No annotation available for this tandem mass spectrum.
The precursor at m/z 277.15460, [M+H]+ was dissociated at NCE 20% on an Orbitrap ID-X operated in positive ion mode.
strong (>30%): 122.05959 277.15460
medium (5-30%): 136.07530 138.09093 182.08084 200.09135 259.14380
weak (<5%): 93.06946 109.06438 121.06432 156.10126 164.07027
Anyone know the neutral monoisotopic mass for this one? 276.1474
Fragment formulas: 182.08084 C9H12NO3+, 138.09093 C8H12NO+, 122.05959 C7H8NO+
State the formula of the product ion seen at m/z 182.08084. C9H12NO3+
Going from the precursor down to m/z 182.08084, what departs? C6H9N
Which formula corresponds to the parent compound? C15H20N2O3
rdbe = 7
Structural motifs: carboxylic acid, amide, piperidine
Best-matching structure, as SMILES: Cc1cc(C(=O)N2CCC3(CC2)CC3C(=O)O)c(C)[nH]1
